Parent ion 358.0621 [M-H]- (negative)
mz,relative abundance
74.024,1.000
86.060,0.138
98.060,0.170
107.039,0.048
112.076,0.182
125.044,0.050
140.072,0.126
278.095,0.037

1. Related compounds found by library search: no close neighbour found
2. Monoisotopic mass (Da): 359.0691
3. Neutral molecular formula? C16H19Cl2NO4
4. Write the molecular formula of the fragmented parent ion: C16H18Cl2NO4-
5. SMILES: O=C(O)CN(CCc1ccc(Cl)cc1Cl)C(=O)CC1CCOC1
6. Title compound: 2-{N-[2-(2,4-dichlorophenyl)ethyl]-2-(oxolan-3-yl)acetamido}acetic acid
7. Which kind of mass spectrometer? Bruker timsTOF Pro 2
8. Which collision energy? 60 eV
9. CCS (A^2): 193.2
